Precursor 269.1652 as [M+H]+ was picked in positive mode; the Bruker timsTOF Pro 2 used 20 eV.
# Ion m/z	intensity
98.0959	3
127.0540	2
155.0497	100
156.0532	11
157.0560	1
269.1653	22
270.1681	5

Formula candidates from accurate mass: C17H20N2O (+1.3 ppm), C15H25O2P (-4.8 ppm), C16H25ClO (-5.5 ppm), C12H20F4N2 (+6.2 ppm), C11H22F2N2O3 (-7.2 ppm); 14 CHNOPSFCl formulas within 10 ppm. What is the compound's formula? C17H20N2O. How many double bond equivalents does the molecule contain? 9. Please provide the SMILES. NCC1CCN(C(=O)c2ccc3ccccc3c2)CC1.
